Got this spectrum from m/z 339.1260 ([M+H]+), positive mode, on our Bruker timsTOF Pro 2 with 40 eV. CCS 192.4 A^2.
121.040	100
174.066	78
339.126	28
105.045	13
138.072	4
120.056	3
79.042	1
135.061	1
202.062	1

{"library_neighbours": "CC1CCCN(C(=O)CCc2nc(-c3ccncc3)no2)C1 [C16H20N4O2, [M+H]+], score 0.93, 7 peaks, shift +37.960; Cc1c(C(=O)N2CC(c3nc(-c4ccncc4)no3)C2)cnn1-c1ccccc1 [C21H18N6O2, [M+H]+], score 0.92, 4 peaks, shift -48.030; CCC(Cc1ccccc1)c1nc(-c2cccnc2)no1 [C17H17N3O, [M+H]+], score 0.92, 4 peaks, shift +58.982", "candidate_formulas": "C11H21F3O8 (-0.4 ppm), C18H15FN4O2 (+2.4 ppm), C17H19FO6 (+6.4 ppm), C21H22S2 (+7.2 ppm); 74 CHNOPSFCl formulas within 10 ppm", "formula": "C18H15FN4O2", "fragments": "174.066 C9H8N3O+, 138.072 C8H9FN+", "groups": "lactam; benzene ring; pyridine; aryl fluoride", "smiles": "CN1C(=O)CC(c2nc(-c3ccncc3)no2)C1c1ccc(F)cc1"}
